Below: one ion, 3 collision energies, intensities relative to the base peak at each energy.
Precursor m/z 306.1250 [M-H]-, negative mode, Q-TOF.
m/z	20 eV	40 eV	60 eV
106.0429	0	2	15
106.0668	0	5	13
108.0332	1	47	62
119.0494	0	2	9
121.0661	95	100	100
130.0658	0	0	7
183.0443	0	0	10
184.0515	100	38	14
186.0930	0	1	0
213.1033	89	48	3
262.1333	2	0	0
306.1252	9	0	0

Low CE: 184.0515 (C10H6N3O-) most intense. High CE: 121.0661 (C8H9O-) most intense.
Q: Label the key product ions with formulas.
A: 213.1033 C13H13N2O-; 184.0515 C10H6N3O-; 121.0661 C8H9O-; 108.0332 C5H4N2O-
Q: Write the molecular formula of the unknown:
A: C18H17N3O2
Q: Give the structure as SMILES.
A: Cc1cccc(Oc2ncccc2NC(=O)c2ccc[nH]2)c1C
